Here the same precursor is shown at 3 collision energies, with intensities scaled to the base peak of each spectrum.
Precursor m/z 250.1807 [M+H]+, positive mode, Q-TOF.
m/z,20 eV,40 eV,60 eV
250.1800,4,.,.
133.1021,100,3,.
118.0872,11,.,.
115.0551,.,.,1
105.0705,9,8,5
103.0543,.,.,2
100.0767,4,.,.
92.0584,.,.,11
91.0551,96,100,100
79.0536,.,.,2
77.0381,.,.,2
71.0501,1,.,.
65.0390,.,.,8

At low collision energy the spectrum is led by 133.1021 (C10H13+); at high energy, 91.0551 (C7H7+) takes over.
- MS2 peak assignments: 133.1021 C10H13+, 118.0872 C5H12NO2+, 91.0551 C7H7+
- What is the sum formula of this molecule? C15H23NO2
- Suggested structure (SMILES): CC(C)C(NCC1(O)CCOC1)c1ccccc1
